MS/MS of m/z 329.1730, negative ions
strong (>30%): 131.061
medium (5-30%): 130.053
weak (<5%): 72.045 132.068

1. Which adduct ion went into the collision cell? [M-H]-
2. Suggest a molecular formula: C16H22N6O2
3. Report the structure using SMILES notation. CNC(=O)CC1(O)CCCN(c2nnnn2-c2ccc(C)cc2)C1
4. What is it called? 2-{3-hydroxy-1-[1-(4-methylphenyl)-1H-1,2,3,4-tetrazol-5-yl]piperidin-3-yl}-N-methylacetamide
5. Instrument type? Bruker timsTOF Pro 2
6. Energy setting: 60 eV
7. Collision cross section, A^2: 173.9
